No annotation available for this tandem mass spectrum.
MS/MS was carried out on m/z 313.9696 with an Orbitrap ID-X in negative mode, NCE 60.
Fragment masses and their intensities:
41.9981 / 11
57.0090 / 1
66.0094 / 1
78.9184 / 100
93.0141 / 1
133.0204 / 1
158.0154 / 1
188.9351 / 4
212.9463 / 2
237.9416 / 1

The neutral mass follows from [M-H]- as 313.9696 + 1.0073 = 314.9769 Da.
Elemental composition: C9H7BrFN5O2, +0.5 ppm, RDBE 8.
Top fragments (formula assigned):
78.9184 Br-, loss of C9H6FN5O2; bromide
41.9981 CNO-, loss of C8H6BrFN4O
Record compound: IDO-IN-1 [C9H7BrFN5O2] Nc1nonc1C(=Nc1ccc(F)c(Br)c1)NO
